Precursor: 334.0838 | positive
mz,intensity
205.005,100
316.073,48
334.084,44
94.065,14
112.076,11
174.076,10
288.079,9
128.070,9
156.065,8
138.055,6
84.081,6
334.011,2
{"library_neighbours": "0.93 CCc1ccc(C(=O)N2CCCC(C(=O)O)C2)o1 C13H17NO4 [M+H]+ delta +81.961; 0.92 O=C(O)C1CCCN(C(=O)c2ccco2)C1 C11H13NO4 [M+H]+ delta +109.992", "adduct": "[M+H]+", "candidate_formulas": "C17H16ClNO4 (-0.8 ppm), C9H16N7O3PS (-2.3 ppm), C11H25ClNO2PS2 (+3.7 ppm), C10H13ClFN7O3 (+3.8 ppm), C13H17F2N3OS2 (-4.8 ppm); 39 CHNOPSFCl formulas within 5 ppm", "formula": "C17H16ClNO4", "precursor_ion": "C17H17ClNO4+", "fragments": "316.073 C17H15ClNO3+, 288.079 C16H15ClNO2+, 205.005 C11H6ClO2+, 112.076 C6H10NO+, 94.065 C6H8N+", "smiles": "O=C(O)C1CCCN(C(=O)c2ccc(-c3ccccc3Cl)o2)C1", "instrument": "Orbitrap ID-X", "collision_energy": "NCE 20%"}
